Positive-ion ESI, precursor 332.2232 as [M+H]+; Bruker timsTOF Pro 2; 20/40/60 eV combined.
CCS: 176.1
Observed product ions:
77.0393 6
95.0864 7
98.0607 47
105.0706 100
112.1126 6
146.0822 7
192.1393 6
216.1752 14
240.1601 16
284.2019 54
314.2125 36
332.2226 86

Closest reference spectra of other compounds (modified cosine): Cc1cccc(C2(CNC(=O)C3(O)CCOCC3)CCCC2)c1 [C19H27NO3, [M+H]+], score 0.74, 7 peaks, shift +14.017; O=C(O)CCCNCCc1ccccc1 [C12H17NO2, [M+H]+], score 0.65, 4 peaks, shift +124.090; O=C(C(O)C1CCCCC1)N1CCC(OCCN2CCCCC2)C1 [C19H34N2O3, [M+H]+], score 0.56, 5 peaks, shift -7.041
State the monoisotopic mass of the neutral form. 331.2147
Candidate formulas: C20H29NO3 (+3.6 ppm), C15H30ClN5O (+6.1 ppm), C17H33NO3S (-6.6 ppm), C15H29F4NO2 (+7.5 ppm); 13 CHNOPSFCl formulas within 10 ppm
Q: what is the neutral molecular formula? C20H29NO3
Which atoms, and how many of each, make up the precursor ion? C20H30NO3+
Major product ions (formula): 314.2125 C20H28NO2+, 284.2019 C19H26NO+, 240.1601 C13H22NO3+, 105.0706 C8H9+, 98.0607 C5H8NO+
Groups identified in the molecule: amide, alcohol, benzene ring
Annotation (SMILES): C(=O)(NCC1(c2ccccc2C)CCCCC1)C1(O)CCOCC1
